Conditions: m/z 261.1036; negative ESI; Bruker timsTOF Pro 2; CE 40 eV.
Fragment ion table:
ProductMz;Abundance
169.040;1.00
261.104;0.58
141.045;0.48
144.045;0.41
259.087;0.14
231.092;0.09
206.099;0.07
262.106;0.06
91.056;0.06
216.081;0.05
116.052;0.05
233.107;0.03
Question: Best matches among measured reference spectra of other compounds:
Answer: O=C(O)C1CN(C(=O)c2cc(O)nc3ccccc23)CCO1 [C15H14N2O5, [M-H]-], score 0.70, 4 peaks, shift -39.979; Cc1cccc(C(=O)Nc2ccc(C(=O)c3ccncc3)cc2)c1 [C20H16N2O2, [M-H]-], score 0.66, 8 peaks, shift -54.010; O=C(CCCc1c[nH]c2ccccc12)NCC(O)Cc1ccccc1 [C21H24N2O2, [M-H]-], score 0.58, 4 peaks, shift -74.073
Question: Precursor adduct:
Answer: [M-H]-
Question: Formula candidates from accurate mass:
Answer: C17H14N2O (+1.0 ppm), C15H19O2P (-5.3 ppm), C12H14F4N2 (+6.0 ppm), C16H19ClO (-6.0 ppm); 18 CHNOPSFCl formulas within 10 ppm
Question: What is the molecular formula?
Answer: C17H14N2O
Question: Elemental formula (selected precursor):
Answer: C17H13N2O-
Question: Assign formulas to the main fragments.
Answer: 231.092 C16H11N2-, 169.040 C10H5N2O-, 141.045 C9H5N2-, 116.052 C8H6N-, 91.056 C7H7-
Question: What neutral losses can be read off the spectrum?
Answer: CH2O (formaldehyde) to 231.092
Question: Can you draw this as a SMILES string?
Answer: Cc1cccc(C(=O)Nc2cnc3ccccc3c2)c1
Question: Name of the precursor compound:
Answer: 3-methyl-N-(quinolin-3-yl)benzamide
